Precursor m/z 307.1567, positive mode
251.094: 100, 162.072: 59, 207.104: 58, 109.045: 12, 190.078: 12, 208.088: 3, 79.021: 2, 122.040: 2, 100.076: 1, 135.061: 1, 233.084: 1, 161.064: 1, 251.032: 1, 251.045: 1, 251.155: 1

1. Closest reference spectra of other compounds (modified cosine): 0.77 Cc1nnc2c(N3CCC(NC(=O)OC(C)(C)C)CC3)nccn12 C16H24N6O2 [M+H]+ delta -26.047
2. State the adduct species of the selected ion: [M+H]+
3. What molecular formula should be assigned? C15H19FN4O2
4. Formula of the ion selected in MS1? C15H20FN4O2+
5. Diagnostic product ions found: 109.045 = fluorobenzyl
6. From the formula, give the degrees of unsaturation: 8
7. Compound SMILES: CC(C)(C)OC(=O)NCc1cn(Cc2ccccc2F)nn1
8. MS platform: Orbitrap ID-X
9. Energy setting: NCE 20%
